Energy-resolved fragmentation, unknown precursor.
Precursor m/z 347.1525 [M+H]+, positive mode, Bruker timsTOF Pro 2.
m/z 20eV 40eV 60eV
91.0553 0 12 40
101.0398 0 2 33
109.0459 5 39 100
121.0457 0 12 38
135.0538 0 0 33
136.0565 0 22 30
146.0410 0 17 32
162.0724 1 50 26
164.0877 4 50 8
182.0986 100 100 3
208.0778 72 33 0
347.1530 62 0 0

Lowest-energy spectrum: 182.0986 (C10H13FNO+) on top. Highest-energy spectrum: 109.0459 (C7H6F+) on top.
Question: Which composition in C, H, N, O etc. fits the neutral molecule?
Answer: C17H19FN4O3
Question: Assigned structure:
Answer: O=C(NCc1nc(C2CC2)no1)N1CCOC(c2ccccc2F)C1
